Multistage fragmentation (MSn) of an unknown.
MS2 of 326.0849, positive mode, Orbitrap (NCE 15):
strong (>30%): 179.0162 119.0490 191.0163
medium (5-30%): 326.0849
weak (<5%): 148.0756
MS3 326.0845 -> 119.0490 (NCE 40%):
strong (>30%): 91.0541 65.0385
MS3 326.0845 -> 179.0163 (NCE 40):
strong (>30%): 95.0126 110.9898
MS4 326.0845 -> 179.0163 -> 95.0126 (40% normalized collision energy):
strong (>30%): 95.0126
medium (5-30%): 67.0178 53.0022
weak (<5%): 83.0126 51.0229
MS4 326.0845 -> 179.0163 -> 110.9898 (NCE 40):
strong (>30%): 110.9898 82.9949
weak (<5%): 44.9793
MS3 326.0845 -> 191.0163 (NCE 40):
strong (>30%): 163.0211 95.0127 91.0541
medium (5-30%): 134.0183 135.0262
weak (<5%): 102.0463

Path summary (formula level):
C18H16NO3S+ -(C10H9NO2S)-> C8H7O+
C18H16NO3S+ -(C9H9NO)-> C9H7O2S+ -(C4H4S)-> C5H3O2+
C18H16NO3S+ -(C9H9NO)-> C9H7O2S+ -(C4H4O)-> C5H3OS+
C18H16NO3S+ -(C8H9NO)-> C10H7O2S+
Adduct: [M+H]+
Formula: C18H15NO3S
Smiles: N(Cc1ccc(C(=O)c2ccco2)s1)C(=O)c1ccccc1C
